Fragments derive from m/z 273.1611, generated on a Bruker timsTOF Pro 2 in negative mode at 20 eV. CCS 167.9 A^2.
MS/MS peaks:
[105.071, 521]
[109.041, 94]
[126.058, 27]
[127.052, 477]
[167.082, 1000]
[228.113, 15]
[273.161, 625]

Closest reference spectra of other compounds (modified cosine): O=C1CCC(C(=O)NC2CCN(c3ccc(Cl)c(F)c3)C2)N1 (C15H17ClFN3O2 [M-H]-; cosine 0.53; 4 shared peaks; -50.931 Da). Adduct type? [M-H]-. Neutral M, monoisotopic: 274.1681. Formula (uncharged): C16H22N2O2. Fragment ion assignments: 167.082 C8H11N2O2-; 127.052 C5H7N2O2-; 109.041 C5H5N2O-; 105.071 C8H9-. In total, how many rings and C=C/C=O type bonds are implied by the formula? 7. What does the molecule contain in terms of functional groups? amide; lactam; benzene ring. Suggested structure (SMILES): Cc1ccccc1CC(C)(C)NC(=O)C1CCC(=O)N1. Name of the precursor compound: N-[2-methyl-1-(2-methylphenyl)propan-2-yl]-5-oxopyrrolidine-2-carboxamide.
